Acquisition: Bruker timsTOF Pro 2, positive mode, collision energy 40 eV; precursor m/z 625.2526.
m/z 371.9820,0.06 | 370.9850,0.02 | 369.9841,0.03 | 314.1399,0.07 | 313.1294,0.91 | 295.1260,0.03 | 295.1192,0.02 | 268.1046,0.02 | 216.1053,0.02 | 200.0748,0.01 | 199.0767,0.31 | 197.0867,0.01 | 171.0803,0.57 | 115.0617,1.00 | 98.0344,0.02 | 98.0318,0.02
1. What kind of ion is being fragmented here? [2M+H]+
2. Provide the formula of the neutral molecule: C16H16N4O3
3. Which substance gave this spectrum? 2-(7-methoxynaphthalen-1-yl)-N-[(5-oxo-4,5-dihydro-1H-1,2,4-triazol-3-yl)methyl]acetamide
4. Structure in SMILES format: c1ccc(CC(=O)NCc2n[nH]c(=O)[nH]2)c2cc(OC)ccc12
